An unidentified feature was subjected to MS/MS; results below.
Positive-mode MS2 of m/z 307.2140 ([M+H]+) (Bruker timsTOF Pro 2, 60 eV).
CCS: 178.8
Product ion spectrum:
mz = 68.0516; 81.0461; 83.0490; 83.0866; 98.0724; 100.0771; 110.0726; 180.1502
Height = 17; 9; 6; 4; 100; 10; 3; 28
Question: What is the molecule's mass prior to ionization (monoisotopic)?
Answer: 306.2056
Question: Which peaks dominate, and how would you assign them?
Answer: 180.1502 C10H18N3+, 100.0771 C5H10NO+, 98.0724 C4H8N3+, 83.0866 C6H11+, 83.0490 C5H7O+, 81.0461 C4H5N2+
Question: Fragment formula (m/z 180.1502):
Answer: C10H18N3+
Question: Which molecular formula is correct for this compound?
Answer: C16H26N4O2
Question: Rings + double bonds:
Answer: 6
Question: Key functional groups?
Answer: amide; methoxy; secondary amine; pyrrolidine; pyrazole
Question: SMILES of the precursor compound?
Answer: COC1CNC(C(=O)Nc2cc(C3CCCCC3)nn2C)C1
